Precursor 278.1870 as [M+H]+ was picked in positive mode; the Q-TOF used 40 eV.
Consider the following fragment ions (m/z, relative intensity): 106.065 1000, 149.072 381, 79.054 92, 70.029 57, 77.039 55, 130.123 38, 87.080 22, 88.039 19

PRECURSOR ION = C15H24N3O2+
FORMULA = C15H23N3O2
SMILES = CCC1(C)CN(C(=O)NCc2cccc(C)n2)CCO1
